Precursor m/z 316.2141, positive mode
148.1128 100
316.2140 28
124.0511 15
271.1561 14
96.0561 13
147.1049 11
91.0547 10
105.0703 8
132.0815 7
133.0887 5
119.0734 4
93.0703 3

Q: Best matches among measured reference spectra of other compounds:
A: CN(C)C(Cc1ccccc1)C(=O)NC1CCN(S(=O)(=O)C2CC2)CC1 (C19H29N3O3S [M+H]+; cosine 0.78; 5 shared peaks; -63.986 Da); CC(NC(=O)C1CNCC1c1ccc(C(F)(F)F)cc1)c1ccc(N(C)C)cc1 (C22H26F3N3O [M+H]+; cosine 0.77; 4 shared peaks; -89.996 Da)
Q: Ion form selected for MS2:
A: [M+H]+
Q: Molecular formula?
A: C17H25N5O
Q: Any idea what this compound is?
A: N-({4-[(dimethylamino)methyl]phenyl}methyl)-N-ethyl-3-(4H-1,2,4-triazol-3-yl)propanamide
Q: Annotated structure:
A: [nH]1cnnc1CCC(=O)N(CC)Cc1ccc(CN(C)C)cc1
Q: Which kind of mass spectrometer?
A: Bruker timsTOF Pro 2
Q: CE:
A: 20/40/60 eV combined
Q: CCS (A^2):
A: 168.4
